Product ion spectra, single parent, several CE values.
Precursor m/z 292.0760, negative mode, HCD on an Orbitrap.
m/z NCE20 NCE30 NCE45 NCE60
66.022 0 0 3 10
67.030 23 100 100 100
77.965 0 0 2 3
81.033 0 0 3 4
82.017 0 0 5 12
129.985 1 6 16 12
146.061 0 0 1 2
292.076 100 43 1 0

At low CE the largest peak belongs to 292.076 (C13H14N3O3S-); by high CE, 67.030 (C3H3N2-) is largest.
1. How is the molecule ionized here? [M-H]-
2. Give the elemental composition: C13H15N3O3S
3. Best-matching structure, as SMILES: COc1cccc2c1CCC2NS(=O)(=O)c1cn[nH]c1
